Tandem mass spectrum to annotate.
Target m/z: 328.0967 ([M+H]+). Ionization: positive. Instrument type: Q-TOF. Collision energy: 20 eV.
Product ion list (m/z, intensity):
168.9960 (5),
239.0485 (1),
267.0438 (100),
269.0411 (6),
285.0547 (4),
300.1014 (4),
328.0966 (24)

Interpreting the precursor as [M+H]+ gives M = 328.0967 - 1.0073, i.e. 327.0894 Da.
Elemental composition C13H17N3O5S (+1.6 ppm, RDBE 7), picked from 66 formulas within 10 ppm.
Which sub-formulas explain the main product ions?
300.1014 C12H18N3O4S+, loss of carbon monoxide (CO)
285.0547 C11H13N2O5S+, loss of C2H5N
267.0438 C11H11N2O4S+, loss of C2H7NO
168.9960 C7H5O3S+, loss of C6H13N3O2
Identified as N-methoxy-N-methyl-3-[(3-oxopiperazin-1-yl)sulfonyl]benzamide (C13H17N3O5S); SMILES: CON(C)C(=O)c1cccc(S(=O)(=O)N2CCNC(=O)C2)c1
